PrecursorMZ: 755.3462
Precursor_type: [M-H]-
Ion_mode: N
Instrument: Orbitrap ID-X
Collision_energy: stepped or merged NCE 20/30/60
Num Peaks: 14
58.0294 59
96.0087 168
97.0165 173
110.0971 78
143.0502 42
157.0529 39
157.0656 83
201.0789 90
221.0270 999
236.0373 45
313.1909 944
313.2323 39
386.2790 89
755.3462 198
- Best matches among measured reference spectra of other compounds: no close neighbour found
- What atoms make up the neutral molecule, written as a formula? C42H52N4O7S
- Formula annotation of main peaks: 386.2790 C23H36N3O2-, 221.0270 C11H9O3S-, 157.0656 C11H9O-, 110.0971 C7H12N-, 58.0294 C2H4NO-
- Predicted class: Organic acids and derivatives > Peptidomimetics > Hybrid peptides
- Connectivity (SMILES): COc1ccc2cc(S(=O)(=O)NC(CC(=O)NC(Cc3ccc(CN4C(C)CCCC4C)cc3)C(=O)N(C)C(C)C)c3ccc4c(c3)OCO4)ccc2c1
